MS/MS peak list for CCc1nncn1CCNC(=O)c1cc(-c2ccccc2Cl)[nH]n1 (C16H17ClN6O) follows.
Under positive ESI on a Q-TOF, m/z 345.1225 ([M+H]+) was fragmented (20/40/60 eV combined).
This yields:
114.034  21
121.065  24
141.045  81 = C9H5N2+
149.016  114
150.011  84
168.056  37 = C10H6N3+
204.033  619 = C10H7ClN3+
205.017  321 = C10H6ClN2O+
248.059  999 = C12H11ClN3O+
345.123  54 = C16H18ClN6O+
CCS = 183.4
